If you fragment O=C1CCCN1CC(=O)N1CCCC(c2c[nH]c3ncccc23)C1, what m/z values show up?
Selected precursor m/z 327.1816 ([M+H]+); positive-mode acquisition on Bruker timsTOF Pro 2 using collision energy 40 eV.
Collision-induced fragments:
strong (>30%): 98.0609
medium (5-30%): 126.0556 133.0769 202.1340
weak (<5%): 70.0659 131.0611 185.1075
CCS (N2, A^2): 170.2
